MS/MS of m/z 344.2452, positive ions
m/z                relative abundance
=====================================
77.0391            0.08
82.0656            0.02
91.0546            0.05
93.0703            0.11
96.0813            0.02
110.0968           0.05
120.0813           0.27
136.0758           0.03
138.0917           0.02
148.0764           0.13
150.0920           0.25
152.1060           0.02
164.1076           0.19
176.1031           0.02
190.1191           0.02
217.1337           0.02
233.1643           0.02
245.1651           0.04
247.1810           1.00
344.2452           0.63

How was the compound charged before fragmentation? [M+H]+
Computed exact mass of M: 343.2372
Candidate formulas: C16H30FN5O2 (-1.3 ppm), C19H29N5O (+2.1 ppm), C18H34ClN3O (-3.3 ppm), C19H34FNOS (+9.9 ppm); 11 CHNOPSFCl formulas within 10 ppm
What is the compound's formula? C19H29N5O
Formula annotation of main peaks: 247.1810 C15H23N2O+; 164.1076 C10H14NO+; 150.0920 C9H12NO+; 148.0764 C9H10NO+; 120.0813 C8H10N+
SMILES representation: COc1c(C)cnc(CN2CCCCC2Cn2nc(C)nc2C)c1C
Instrument: Bruker timsTOF Pro 2
Collision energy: stepped 20/40/60 eV
CCS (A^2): 183.0
